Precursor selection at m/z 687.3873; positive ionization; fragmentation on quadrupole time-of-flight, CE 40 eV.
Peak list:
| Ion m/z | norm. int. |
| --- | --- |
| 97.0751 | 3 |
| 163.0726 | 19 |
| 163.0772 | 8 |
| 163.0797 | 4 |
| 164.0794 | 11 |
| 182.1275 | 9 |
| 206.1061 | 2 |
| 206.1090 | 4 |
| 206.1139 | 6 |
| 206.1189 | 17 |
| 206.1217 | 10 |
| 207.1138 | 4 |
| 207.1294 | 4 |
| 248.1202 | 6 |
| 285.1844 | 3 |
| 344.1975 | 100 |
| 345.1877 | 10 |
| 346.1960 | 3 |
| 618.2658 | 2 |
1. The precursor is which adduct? [2M+H]+
2. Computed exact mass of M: 343.1896
3. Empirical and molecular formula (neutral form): C19H25N3O3
4. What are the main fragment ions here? 344.1975 C19H26N3O3+, 248.1202 C16H14N3+, 206.1189 C12H16NO2+, 182.1275 C9H16N3O+, 163.0772 C10H11O2+, 97.0751 C5H9N2+
5. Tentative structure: Cc1[nH]nc(C)c1C1COCCN1C(=O)c1ccc(C(C)C)cc1O
